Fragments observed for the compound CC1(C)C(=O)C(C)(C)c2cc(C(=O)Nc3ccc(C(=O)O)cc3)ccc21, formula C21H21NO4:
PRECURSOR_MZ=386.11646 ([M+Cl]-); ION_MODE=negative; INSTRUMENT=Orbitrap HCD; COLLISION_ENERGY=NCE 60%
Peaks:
92.04999 : 122;
162.01898 : 210;
172.08894 : 100;
185.09656 : 98;
290.11734 : 232;
291.12515 : 382;
306.11148 : 103;
306.14877 : 163;
320.09097 : 160;
334.10712 : 268;
335.11484 : 1000;
350.13797 : 168
